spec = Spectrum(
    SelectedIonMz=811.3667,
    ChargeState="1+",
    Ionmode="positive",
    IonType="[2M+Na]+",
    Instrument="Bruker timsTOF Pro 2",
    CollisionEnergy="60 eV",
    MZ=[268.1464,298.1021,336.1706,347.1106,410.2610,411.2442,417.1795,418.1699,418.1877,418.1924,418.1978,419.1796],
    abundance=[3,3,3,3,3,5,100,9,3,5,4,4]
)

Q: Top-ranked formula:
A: C23H26N2O4
Q: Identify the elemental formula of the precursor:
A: C46H52N4NaO8+
